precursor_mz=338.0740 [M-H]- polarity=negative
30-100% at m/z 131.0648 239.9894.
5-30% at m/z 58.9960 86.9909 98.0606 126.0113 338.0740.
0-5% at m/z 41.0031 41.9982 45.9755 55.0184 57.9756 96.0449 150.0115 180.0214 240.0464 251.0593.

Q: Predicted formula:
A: C15H18ClN3O2S
Q: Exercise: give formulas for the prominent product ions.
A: 239.9894 C10H7ClNO2S-, 131.0648 C5H11N2S-, 126.0113 C6H5ClN-, 98.0606 C5H8NO-, 86.9909 C3H3OS-, 58.9960 C2H3S-, 57.9756 CNS-
Q: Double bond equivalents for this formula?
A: 8
Q: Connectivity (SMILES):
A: CCN=C1SC(C(=O)Nc2ccc(Cl)cc2)CC(=O)N1CC
Q: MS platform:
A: Orbitrap ID-X, MSn scans merged into one pseudo-MS2
Q: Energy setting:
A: stepped or merged NCE 15/20/40/60
